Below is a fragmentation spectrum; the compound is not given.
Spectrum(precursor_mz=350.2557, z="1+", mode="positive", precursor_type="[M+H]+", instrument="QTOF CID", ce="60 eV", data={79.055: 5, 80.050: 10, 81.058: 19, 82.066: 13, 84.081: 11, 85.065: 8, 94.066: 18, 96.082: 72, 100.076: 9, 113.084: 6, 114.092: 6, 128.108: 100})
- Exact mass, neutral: 349.2478
- Give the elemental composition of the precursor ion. C18H32N5O2+
- What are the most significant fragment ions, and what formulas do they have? 128.108 C7H14NO+; 100.076 C5H10NO+; 96.082 C6H10N+; 94.066 C6H8N+; 84.081 C5H10N+; 82.066 C5H8N+; 81.058 C5H7N+; 80.050 C5H6N+
- Label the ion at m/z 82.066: C5H8N+
- Seeing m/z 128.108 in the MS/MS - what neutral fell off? C11H18N4O
- Suggest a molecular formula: C18H31N5O2
- Sum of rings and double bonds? 6
- Substructures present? amide, methoxy, tertiary amine, pyrrolidine, pyrazole
- Best-matching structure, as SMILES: n1ccc(NC(=O)CN(C)CC2CC(OC)CN2C)n1C1CCCC1
